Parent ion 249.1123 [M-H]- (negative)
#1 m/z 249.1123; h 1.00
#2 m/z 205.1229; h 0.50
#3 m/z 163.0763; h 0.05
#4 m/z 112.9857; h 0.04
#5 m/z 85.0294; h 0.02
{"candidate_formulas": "C9H19ClN4O2 (-0.3 ppm), C8H19N4O3P (+0.4 ppm), C15H19FS (+1.7 ppm), C14H18O4 (-3.7 ppm); 6 CHNOPSFCl formulas within 5 ppm", "formula": "C14H18O4", "precursor_ion": "C14H17O4-", "fragments": "205.1229 C13H17O2-; 163.0763 C10H11O2-", "neutral_losses": "CO2 (carbon dioxide) to 205.1229", "rdbe": "6", "class": "1-benzopyrans", "groups": "carboxylic acid; phenol; benzene ring", "smiles": "Cc1c(C)c2c(c(C)c1O)CCC(C)(C(=O)O)O2", "name": "Trolox", "instrument": "Orbitrap ID-X", "collision_energy": "NCE 20%"}
